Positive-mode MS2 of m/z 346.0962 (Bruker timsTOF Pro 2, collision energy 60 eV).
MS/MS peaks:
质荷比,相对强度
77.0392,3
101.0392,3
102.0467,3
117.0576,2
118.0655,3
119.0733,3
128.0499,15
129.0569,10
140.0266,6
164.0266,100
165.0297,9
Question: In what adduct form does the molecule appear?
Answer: [M+H]+
Question: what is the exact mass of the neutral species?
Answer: 345.0880
Question: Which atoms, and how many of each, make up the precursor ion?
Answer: C17H17ClN3O3+
Question: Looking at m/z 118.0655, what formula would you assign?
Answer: C8H8N+
Question: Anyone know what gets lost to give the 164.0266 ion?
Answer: C8H10N2O3
Question: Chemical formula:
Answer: C17H16ClN3O3
Question: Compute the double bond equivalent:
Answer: 11
Question: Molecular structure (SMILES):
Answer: CCNc1ccc(Cl)cc1C(=O)Nc1ccc2c(c1)OCC(=O)N2
